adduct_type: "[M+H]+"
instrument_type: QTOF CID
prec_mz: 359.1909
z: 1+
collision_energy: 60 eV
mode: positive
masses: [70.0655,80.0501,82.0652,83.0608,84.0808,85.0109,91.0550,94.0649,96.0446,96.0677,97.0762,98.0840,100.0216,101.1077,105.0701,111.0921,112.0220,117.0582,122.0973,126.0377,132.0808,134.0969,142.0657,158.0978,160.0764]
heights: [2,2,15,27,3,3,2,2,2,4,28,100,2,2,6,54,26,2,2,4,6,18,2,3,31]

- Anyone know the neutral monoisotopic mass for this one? 358.1827
- Give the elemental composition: C19H26N4OS
- Anyone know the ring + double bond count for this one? 9
- Which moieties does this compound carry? amide, tertiary amine, benzene ring, piperazine, thiazole
- Annotation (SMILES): Cc1cnc(CN2CCN(CC(=O)Nc3cccc(C)c3C)CC2)s1
